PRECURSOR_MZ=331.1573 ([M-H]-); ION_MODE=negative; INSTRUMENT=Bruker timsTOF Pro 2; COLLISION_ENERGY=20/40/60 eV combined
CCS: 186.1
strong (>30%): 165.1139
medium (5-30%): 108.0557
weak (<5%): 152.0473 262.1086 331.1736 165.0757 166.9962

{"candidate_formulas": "C17H29FOS2 (+0.6 ppm), C17H21FN4O2 (-0.8 ppm), C10H18F2N10O (+3.8 ppm), C10H26FN4O5P (+6.3 ppm), C9H22F2N6O5 (+7.8 ppm); 42 CHNOPSFCl formulas within 10 ppm", "formula": "C17H21FN4O2", "fragments": "165.1139 C8H13N4-; 108.0557 C5H6N3-", "smiles": "C1CCCC(c2n[nH]c(C)n2)N1C(=O)Cc1cc(F)ccc1OC"}
